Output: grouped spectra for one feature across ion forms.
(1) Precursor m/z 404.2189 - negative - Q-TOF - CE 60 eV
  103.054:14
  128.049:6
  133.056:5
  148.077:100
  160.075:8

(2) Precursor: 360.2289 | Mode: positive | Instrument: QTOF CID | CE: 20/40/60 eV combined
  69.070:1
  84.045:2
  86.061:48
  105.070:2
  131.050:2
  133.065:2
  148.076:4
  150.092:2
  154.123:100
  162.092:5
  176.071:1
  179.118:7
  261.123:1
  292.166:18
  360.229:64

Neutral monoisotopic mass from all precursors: 359.2207 from 404.2189 as [M+HCOO]-; 359.2216 from 360.2289 as [M+H]+.
Formula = C20H29N3O3
Fragments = from the [M+H]+ precursor, 292.166 C15H22N3O3+; 179.118 C10H15N2O+; 162.092 C10H12NO+; 154.123 C9H16NO+; 86.061 C4H8NO+
Smiles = CNC(=O)c1cccc(CCNC(=O)C2COCCN2C2CCCC2)c1
